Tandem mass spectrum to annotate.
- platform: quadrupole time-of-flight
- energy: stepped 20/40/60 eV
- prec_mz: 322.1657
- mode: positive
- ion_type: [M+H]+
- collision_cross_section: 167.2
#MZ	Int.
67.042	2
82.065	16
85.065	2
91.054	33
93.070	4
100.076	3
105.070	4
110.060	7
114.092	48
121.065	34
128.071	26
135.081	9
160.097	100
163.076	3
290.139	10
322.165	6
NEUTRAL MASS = 321.1576
PRECURSOR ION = C17H24NO5+
DIAGNOSTIC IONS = 91.054 = benzyl/tropylium
FORMULA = C17H23NO5
NAME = 2-(methoxymethyl)-1-[3-(2-methoxyphenyl)propanoyl]pyrrolidine-2-carboxylic acid
SMILES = COCC1(C(=O)O)CCCN1C(=O)CCc1ccccc1OC
